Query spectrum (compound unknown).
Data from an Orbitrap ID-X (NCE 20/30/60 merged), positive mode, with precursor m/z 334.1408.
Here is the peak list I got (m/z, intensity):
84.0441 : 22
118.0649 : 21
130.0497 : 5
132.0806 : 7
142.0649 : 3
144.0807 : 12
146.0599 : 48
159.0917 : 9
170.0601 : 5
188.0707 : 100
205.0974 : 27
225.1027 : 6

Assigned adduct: [M+H]+. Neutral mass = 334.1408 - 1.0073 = 333.1335 Da.
With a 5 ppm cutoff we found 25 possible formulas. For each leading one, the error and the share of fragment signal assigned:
C16H19N3O5 +3.2 ppm, 100%
C14H21F2N3O2S +3.8 ppm, 59%
C14H16FN7O2 -4.3 ppm, 98%
No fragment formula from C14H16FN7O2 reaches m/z 130.0497, yet C16H19N3O5 explains it as C5H8NO3+.
Formula C16H19N3O5 matches the most product ion signal (+3.2 ppm, 9 rings plus double bonds).
Sub-formulas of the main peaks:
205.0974 C11H13N2O2+, loss of pyroglutamic acid (C5H7NO3)
188.0707 C11H10NO2+, loss of C5H10N2O3
159.0917 C10H11N2+, loss of C6H9NO5; tryptophan immonium
144.0807 C10H10N+, loss of C6H10N2O5
132.0806 C9H10N+, loss of C7H10N2O5
118.0649 C8H8N+, loss of C8H12N2O5
84.0441 C4H6NO+, loss of C12H14N2O4
Conclusion: Bestim, C16H19N3O5, c1ccc2[nH]cc(CC(NC(=O)CCC(N)C(=O)O)C(=O)O)c2c1.
Can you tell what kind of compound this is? Organic acids and derivatives > Carboxylic acids and derivatives > Amino acids, peptides, and analogues
